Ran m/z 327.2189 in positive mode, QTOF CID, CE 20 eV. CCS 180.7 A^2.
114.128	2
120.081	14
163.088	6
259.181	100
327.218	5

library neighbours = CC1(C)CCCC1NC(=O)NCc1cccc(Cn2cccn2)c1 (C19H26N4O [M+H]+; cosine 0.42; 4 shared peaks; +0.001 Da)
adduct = [M+H]+
candidate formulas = C18H31ClN2O (-2.7 ppm), C19H26N4O (+2.9 ppm), C9H24F2N10O (+4.2 ppm); 19 CHNOPSFCl formulas within 10 ppm
formula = C19H26N4O
fragments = 259.181 C16H23N2O+, 163.088 C9H11N2O+, 120.081 C8H10N+
name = 3-(2,2-dimethylcyclopentyl)-1-({4-[(1H-pyrazol-1-yl)methyl]phenyl}methyl)urea
smiles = CC1(C)CCCC1NC(=O)NCc1ccc(Cn2cccn2)cc1
